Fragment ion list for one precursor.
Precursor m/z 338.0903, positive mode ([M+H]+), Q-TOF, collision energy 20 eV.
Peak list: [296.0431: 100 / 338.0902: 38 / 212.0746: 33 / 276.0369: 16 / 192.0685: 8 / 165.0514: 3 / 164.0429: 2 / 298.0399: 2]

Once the [M+H]+ adduct is accounted for, M = 338.0903 - 1.0073 = 337.0830 Da.
Mass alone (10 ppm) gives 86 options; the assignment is C11H14F3N5O2S, error +2.9 ppm, RDBE 6.
Product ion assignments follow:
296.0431 C8H9F3N5O2S+, loss of propene (C3H6)
276.0369 C8H8F2N5O2S+, loss of C3H7F
Here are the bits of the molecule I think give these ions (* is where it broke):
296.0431 *n1cc(S(=O)(=O)Nc2cn(C)nc2C(F)(F)F)cn1
Formula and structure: C11H14F3N5O2S; CC(C)n1cc(S(=O)(=O)Nc2cn(C)nc2C(F)(F)F)cn1
